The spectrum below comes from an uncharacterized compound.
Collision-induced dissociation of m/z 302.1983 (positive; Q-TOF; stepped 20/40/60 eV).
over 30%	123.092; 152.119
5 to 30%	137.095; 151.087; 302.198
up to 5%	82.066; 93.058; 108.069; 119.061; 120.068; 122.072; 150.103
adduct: [M+H]+
formula: C16H23N5O
groups: amide, pyridine, pyrazole
smiles: Cc1nn(C)c(C)c1CC(=O)N(C)c1cccnc1N(C)C
